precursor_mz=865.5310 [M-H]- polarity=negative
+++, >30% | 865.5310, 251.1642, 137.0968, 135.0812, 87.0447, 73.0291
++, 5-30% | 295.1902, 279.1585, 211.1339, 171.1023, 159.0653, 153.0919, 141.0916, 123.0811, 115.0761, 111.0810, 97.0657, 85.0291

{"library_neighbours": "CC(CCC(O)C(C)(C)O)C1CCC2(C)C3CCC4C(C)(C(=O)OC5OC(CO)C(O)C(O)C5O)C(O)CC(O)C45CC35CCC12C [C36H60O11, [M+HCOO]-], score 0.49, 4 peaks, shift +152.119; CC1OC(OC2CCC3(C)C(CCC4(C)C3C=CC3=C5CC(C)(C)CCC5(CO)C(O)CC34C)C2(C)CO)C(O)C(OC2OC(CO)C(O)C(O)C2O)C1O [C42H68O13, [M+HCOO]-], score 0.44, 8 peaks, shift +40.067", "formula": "C47H78O14", "np_class": "Polyketides > Polyethers > Polyether ionophores", "smiles": "COC1CCC(OC2CC(C3(C)CCC4(CC(O)C(C)C(C(C)C=C(C)C(=O)C(C)CC(C)C(=O)O)O4)O3)OC3(OC(C4OC(O)(CO)C(C)CC4C)CC3C)C2C)OC1C", "name": "Dianemycin", "reported_from": "Streptomyces bingchenggensis, Streptomyces nanchangensis and 1 more", "instrument": "Orbitrap ID-X", "collision_energy": "merged NCE 20/45/60"}
